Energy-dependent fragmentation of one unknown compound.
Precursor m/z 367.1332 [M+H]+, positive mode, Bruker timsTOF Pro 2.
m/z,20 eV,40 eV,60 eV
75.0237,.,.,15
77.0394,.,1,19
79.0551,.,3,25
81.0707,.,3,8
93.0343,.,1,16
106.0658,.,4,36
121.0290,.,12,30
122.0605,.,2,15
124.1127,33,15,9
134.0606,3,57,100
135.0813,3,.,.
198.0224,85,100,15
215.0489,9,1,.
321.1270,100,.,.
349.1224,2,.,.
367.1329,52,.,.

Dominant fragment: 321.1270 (C16H21N2O3S+) at low energy, 134.0606 (C8H8NO+) at high energy.
{"formula": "C17H22N2O5S", "smiles": "CNS(=O)(=O)c1ccc(C(=O)N2C(C(=O)O)CC3CCCCC32)cc1"}
